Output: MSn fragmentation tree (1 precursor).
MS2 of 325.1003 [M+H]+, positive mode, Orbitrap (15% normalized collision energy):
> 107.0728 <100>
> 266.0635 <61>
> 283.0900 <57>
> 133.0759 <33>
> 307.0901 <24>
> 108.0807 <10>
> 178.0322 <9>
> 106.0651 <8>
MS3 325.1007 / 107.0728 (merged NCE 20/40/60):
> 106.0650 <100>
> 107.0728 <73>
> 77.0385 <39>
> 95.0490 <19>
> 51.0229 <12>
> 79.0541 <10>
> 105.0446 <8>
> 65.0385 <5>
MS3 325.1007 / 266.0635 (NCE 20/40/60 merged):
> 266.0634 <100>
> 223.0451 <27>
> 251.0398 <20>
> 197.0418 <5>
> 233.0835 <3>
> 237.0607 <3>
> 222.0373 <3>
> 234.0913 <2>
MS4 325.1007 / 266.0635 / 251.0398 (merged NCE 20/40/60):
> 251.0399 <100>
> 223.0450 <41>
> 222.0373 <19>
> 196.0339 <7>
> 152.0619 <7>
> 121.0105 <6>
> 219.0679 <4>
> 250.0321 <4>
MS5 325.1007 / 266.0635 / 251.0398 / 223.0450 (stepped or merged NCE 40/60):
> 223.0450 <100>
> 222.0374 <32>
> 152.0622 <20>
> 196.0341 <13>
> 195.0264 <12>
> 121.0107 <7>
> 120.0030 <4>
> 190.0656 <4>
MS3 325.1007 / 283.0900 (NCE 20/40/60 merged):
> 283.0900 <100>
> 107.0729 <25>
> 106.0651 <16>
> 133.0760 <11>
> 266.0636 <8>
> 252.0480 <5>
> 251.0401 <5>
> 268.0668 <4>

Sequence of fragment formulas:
C18H17N2O2S+, minus C11H8NO2S gives C7H9N+
C18H17N2O2S+, minus C2H5NO gives C16H12NOS+, minus CH3 gives C15H9NOS+, minus CO gives C14H9NS+
C18H17N2O2S+, minus C2H2O gives C16H15N2OS+
Based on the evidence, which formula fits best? C18H16N2O2S
Best-matching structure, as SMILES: CC(=O)Oc1c(C=NN(C)c2ccccc2)sc2ccccc12
